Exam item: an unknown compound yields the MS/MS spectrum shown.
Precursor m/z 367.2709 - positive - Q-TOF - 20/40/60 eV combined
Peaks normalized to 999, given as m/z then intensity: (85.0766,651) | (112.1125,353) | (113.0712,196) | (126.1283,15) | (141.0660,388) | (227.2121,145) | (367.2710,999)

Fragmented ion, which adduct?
[M+H]+
What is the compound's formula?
C19H34N4O3
SMILES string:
CC1CN(CCC2CCN(C(=O)CN3CCNCC3=O)CC2)CC(C)O1
Identify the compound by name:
1-(2-{4-[2-(2,6-dimethylmorpholin-4-yl)ethyl]piperidin-1-yl}-2-oxoethyl)piperazin-2-one
